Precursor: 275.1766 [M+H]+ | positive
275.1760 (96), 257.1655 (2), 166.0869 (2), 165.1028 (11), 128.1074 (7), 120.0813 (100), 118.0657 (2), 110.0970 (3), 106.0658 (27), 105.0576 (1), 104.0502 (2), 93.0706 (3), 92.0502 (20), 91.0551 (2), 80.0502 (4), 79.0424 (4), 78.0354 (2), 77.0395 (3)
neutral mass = 274.1681
candidate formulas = C16H22N2O2 (+4.4 ppm), C11H23ClN6 (+7.5 ppm), C11H20F2N6 (-8.9 ppm), C13H23F5 (-9.7 ppm); 11 CHNOPSFCl formulas within 10 ppm
formula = C16H22N2O2
groups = amide, alcohol, pyridine, pyrrolidine
smiles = CC(C)(C(=O)N1C2CCC1C(CO)C2)c1cccnc1
instrument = Bruker timsTOF Pro 2
collision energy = 20/40/60 eV combined
ccs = 165.4
